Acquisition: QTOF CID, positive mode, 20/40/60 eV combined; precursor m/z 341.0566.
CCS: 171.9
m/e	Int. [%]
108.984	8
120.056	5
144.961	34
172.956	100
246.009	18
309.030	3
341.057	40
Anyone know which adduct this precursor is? [M+H]+. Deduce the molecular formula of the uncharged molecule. C14H14Cl2N4O2. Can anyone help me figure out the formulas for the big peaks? 309.030 C13H11Cl2N4O+, 246.009 C10H10Cl2NO2+, 172.956 C7H3Cl2O+, 144.961 C6H3Cl2+, 120.056 C6H6N3+, 108.984 C6H2Cl+. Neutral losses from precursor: CH4O (methanol) to 309.030. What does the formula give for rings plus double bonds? 9. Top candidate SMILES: C1C(OC)CN(C(=O)c2cccc(Cl)c2Cl)C1c1ncn[nH]1.
